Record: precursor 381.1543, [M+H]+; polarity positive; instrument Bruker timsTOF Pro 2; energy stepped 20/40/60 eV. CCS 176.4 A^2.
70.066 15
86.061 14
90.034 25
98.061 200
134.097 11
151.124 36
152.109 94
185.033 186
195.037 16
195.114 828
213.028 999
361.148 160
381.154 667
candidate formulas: C18H19F3N4O2 (+2.7 ppm), C15H23ClF6N2 (+4.3 ppm), C17H25N4O2PS (+9.0 ppm), C17H27Cl2FN2O2 (+9.6 ppm), C14H22F2N4O6 (-9.8 ppm); 113 CHNOPSFCl formulas within 10 ppm
formula: C18H19F3N4O2
fragments: 361.148 C18H19F2N4O2+, 213.028 C9H4F3N2O+, 195.114 C10H15N2O2+, 185.033 C8H4F3N2+, 98.061 C5H8NO+
smiles: O=C1CCCN1CC1CCN(C(=O)c2c(C(F)(F)F)nc3ccccn23)C1
